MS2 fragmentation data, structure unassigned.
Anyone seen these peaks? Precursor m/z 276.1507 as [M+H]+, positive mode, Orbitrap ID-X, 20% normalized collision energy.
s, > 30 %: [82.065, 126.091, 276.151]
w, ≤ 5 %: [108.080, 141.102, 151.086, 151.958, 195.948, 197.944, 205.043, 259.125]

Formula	C15H18FN3O
Smiles	Cc1ccc(-c2noc(CCC3CCNC3)n2)cc1F
